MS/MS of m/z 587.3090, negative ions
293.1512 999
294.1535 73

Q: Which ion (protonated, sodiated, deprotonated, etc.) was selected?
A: [2M-H]-
Q: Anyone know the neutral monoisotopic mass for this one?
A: 294.1580
Q: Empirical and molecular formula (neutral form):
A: C15H22N2O4
Q: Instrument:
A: Bruker timsTOF Pro 2
Q: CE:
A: 20 eV
Q: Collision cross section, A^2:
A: 237.8
